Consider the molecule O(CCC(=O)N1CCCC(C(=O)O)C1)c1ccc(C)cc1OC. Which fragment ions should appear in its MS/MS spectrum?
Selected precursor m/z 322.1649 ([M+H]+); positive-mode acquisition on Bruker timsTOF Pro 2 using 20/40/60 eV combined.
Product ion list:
strong (>30%): 322.1652 184.0977
medium (5-30%): 193.0869 136.0527 130.0870 128.0715 112.0764 84.0812
